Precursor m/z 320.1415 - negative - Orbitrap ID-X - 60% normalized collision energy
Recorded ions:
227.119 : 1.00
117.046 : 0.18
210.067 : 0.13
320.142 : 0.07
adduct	[M-H]-
formula	C19H19N3O2
smiles	O=C(Nc1ccc(-c2nc3ncccc3o2)cc1)C1CCCCC1
